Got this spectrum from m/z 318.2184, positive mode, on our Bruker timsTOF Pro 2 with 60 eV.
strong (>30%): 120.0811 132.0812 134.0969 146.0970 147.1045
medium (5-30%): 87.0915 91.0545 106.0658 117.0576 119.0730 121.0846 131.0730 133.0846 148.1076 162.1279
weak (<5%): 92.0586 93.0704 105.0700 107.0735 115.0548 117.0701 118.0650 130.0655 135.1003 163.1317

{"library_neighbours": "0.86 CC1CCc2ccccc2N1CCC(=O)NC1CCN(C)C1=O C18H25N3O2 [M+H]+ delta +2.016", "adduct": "[M+H]+", "formula": "C18H27N3O2", "fragments": "147.1045 C10H13N+, 146.0970 C10H12N+, 134.0969 C9H12N+, 132.0812 C9H10N+, 120.0811 C8H10N+", "diagnostic_ions": "91.0545 = benzyl/tropylium", "smiles": "CC(=O)N1CCN(C(=O)CNc2c(C)cccc2C(C)C)CC1", "name": "1-(4-acetylpiperazin-1-yl)-2-{[2-methyl-6-(propan-2-yl)phenyl]amino}ethan-1-one"}
